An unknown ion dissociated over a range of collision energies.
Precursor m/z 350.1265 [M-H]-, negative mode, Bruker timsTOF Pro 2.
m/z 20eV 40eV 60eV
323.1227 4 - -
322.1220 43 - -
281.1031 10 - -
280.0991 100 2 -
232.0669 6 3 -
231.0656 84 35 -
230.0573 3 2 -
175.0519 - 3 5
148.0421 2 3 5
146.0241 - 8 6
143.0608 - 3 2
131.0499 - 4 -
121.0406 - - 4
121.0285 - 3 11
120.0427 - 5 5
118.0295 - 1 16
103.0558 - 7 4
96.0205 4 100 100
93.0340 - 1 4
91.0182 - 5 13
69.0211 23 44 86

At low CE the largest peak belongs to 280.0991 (C17H14NO3-); by high CE, 96.0205 (C3H2N3O-) is largest.
- Predicted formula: C18H17N5O3
- Structure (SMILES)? O=C(NCc1ccc2c(c1)OCO2)C(Cc1ccccc1)n1cnnn1
